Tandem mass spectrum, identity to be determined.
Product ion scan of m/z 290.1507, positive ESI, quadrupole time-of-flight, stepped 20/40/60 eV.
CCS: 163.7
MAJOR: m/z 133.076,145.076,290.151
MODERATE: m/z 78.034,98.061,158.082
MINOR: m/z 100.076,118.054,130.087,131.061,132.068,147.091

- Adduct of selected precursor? [M+H]+
- Chemical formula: C15H19N3O3
- Molecular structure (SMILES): COC(=O)C1CN(Cc2c(C)nc3ccccn23)CCO1
